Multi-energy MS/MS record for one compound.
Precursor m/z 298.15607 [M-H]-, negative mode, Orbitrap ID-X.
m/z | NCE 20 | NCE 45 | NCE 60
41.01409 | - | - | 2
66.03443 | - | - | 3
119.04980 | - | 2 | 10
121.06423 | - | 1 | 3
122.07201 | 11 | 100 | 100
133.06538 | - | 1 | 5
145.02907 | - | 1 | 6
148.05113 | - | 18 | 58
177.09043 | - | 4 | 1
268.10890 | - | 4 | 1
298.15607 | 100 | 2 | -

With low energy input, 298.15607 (C17H20N3O2-) is the prominent product ion; with high energy input, 122.07201 (C6H8N3-) is.
Q: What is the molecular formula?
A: C17H21N3O2
Q: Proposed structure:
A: c1c(NC(=O)C(C)Cc2ccc(OC)cc2)n[nH]c1C1CC1
